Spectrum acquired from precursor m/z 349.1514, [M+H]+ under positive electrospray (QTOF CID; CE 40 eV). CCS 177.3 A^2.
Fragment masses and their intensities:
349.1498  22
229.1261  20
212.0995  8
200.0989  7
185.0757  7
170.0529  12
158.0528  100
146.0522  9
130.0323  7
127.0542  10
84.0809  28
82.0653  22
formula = C14H22F2N4O2S
smiles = CCCCS(=O)(=O)N1CCC(CNc2nccc(C(F)F)n2)C1
